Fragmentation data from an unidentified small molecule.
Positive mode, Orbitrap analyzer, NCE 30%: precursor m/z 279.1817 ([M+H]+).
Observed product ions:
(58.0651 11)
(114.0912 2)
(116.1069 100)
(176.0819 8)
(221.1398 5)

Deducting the [M+H]+ adduct from the precursor gives 279.1817 - 1.0073 = 278.1744 Da.
The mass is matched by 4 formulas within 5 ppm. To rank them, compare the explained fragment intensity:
C14H22N4O2 +0.5 ppm, 100%
C11H23FN4O3 -3.6 ppm, 90%
C9H23ClN8 +3.6 ppm, 19%
Fragment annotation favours C14H22N4O2, with a +0.5 ppm error and RDBE of 6.
Subformula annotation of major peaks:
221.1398 C11H17N4O+, loss of C3H6O
176.0819 C9H10N3O+, loss of C5H13NO
116.1069 C6H14NO+, loss of C8H9N3O
58.0651 C3H8N+, loss of C11H15N3O2
Interpreted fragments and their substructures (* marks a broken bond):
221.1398 *N(CC)Cc1cc(-c2cnn(C)c2C)no1
176.0819 *Cc1cc(-c2cnn(C)c2C)no1
116.1069 *CN(CC)C(C)CO
58.0651 *CN(*)CC
Conclusion: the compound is CCN(Cc1cc(-c2cnn(C)c2C)no1)C(C)CO, formula C14H22N4O2.
